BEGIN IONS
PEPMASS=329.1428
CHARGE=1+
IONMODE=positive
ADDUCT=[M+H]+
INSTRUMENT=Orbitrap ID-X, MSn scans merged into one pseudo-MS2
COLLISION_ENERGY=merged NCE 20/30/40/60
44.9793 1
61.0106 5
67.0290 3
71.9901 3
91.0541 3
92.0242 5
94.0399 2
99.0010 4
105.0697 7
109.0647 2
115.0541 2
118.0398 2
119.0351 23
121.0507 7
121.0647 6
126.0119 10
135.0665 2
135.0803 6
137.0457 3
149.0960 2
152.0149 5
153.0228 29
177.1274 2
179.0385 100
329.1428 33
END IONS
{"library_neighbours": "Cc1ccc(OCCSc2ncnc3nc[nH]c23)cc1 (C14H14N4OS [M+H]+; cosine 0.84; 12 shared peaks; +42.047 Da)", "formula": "C17H20N4OS", "precursor_ion": "C17H21N4OS+", "smiles": "Cc1ccc(C(C)C)c(OCCSc2ncnc3nc[nH]c23)c1"}
